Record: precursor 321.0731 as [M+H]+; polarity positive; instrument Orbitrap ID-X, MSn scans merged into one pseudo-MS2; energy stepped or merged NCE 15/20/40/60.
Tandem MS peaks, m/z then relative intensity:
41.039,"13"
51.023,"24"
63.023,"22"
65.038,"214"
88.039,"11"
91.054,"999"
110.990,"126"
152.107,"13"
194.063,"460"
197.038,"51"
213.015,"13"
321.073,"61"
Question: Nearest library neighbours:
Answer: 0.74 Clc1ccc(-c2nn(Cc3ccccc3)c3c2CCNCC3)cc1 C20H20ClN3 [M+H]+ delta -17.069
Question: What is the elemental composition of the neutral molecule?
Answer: C15H16N2O2S2
Question: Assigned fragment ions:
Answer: 194.063 C10H12NOS+, 110.990 C5H3OS+, 91.054 C7H7+
Question: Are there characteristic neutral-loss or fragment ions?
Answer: 91.054 = benzyl/tropylium
Question: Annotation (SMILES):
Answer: N(CCO)(Cc1ccccc1)C(=S)NC(=O)c1cccs1
